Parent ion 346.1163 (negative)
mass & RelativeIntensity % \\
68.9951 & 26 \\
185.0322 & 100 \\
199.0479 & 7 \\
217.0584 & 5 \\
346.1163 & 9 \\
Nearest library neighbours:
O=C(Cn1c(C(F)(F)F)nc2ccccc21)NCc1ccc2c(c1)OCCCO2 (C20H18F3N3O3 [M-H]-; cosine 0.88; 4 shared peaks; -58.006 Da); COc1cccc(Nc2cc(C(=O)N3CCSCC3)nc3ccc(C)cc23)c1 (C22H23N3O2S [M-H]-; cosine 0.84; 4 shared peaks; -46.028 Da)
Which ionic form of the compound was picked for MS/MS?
[M-H]-
MolecularFormula:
C18H16F3N3O
Give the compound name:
N-(3,5-dimethylphenyl)-2-[2-(trifluoromethyl)-1H-benzimidazol-1-yl]acetamide
Molecular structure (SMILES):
Cc1cc(C)cc(NC(=O)Cn2c(C(F)(F)F)nc3ccccc32)c1
Instrument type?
Orbitrap ID-X
Which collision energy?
NCE 30
